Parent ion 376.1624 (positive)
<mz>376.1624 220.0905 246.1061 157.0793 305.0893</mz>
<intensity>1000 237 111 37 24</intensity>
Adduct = [M+H]+
Neutral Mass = 375.1551
Candidate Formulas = C18H25N5S2 (0.0 ppm), C13H28F2N3O3PS (-1.6 ppm), C13H29NO9S (-3.1 ppm); 38 CHNOPSFCl formulas within 5 ppm
Formula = C18H25N5S2
Rdbe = 9
Smiles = CC(C)c1cc2c(N3CCN(C4=NCC(C)(C)S4)CC3)ncnc2s1
Name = MI-3
Instrument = Orbitrap ID-X
Collision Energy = NCE 20
